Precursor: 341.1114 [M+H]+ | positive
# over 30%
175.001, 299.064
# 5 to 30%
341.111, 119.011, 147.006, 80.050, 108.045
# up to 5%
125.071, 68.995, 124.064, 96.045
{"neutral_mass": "340.1035", "formula": "C16H15F3N2O3", "neutral_losses": "C3H6 (propene) to 299.064", "rdbe": "9", "smiles": "CCCOc1cc(CNC(=O)c2cc(F)c(F)c(O)c2F)ccn1", "instrument": "Bruker timsTOF Pro 2", "collision_energy": "stepped 20/40/60 eV", "ccs": "178.7"}
